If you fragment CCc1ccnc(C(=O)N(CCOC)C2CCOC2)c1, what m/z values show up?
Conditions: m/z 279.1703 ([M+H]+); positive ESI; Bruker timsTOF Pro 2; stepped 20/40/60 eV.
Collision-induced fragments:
m/z (Th)	Int.
77.039	0.19
79.055	0.17
106.066	0.92
118.053	0.03
124.076	0.05
128.107	0.07
133.077	0.16
134.060	0.08
177.103	0.36
209.129	0.09
247.145	0.40
279.171	1.00
CCS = 166.1
